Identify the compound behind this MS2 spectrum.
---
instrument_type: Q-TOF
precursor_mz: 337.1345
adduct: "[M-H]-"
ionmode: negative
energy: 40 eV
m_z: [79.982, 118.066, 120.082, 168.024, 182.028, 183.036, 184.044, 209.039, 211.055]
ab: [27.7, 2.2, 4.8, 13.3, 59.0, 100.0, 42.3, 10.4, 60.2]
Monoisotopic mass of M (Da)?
338.1413
Precursor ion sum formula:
C15H21N4O3S-
Formula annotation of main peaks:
211.055 C9H11N2O2S-, 184.044 C8H10NO2S-, 182.028 C8H8NO2S-, 120.082 C8H10N-, 79.982 H2NO2S-
Fragment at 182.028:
C8H8NO2S-
Which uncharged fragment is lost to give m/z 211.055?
C6H10N2O
Neutral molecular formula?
C15H22N4O3S
Hydrogen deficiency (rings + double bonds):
7
Q: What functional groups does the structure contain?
secondary amine, sulfonamide, benzene ring
Annotated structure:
CC(NCc1nc(C(C)(C)C)no1)c1cccc(S(N)(=O)=O)c1
